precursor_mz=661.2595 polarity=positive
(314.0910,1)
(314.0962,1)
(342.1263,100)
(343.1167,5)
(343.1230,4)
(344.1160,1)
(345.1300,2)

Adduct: [2M+Na]+
Formula: C16H21N3O2S
Precursor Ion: C32H42N6NaO4S2+
Instrument: Bruker timsTOF Pro 2
Collision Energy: 60 eV
Ccs: 251.6
